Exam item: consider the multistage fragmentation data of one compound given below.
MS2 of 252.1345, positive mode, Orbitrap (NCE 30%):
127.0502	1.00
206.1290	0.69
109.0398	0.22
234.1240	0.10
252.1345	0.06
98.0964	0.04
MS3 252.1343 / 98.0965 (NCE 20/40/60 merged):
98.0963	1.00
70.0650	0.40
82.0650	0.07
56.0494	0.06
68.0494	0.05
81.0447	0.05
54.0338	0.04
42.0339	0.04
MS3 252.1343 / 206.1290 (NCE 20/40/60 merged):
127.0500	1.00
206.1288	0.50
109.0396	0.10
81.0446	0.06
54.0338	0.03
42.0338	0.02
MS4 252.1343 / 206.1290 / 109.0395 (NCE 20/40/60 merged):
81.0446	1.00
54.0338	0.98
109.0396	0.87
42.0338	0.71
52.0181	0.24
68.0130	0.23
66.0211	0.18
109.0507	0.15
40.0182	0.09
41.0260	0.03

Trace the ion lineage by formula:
C12H18N3O3+, minus C6H6N2O3 gives C6H12N+
C12H18N3O3+, minus CH2O2 gives C11H16N3O+, minus C6H11N gives C5H5N2O+
Question: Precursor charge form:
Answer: [M+H]+
Question: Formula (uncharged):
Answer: C12H17N3O3
Question: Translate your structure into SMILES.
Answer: Cn1cnc(C(=O)N2CCCC(C)(C(=O)O)C2)c1
